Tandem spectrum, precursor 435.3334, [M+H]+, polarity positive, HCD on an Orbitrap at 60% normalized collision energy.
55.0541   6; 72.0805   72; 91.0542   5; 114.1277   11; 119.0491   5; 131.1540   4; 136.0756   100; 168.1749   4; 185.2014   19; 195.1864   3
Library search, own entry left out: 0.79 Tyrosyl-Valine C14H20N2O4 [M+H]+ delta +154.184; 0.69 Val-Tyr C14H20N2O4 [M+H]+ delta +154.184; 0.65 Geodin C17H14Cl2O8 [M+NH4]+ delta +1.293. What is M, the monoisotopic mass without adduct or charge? 434.3257. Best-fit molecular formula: C24H42N4O3. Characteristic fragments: 136.0756 = tyrosine immonium, 91.0542 = benzyl/tropylium. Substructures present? amide; phenol; primary amine; secondary amine; benzene ring; long alkyl chain. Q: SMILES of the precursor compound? CCCC(=O)NC(Cc1ccc(O)cc1)C(=O)NCCCCCCCNCCCCN. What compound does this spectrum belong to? Philanthotoxin-74.
